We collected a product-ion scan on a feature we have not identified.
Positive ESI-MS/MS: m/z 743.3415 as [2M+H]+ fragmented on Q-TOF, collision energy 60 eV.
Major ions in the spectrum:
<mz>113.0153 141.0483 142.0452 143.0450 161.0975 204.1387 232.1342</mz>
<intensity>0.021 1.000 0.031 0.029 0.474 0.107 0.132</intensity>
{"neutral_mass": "371.1667", "precursor_ion": "C40H51N6O4S2+", "fragments": "232.1342 C14H18NO2+; 204.1387 C13H18NO+; 161.0975 C11H13O+; 141.0483 C6H9N2S+", "formula": "C20H25N3O2S", "rdbe": "10", "groups": "amide; benzene ring; thiazole", "smiles": "CC(NC(=O)c1ccc(C(C)(C)C)cc1)C(=O)Nc1nc(C2CC2)cs1", "name": "2-[(4-tert-butylphenyl)formamido]-N-(4-cyclopropyl-1,3-thiazol-2-yl)propanamide"}
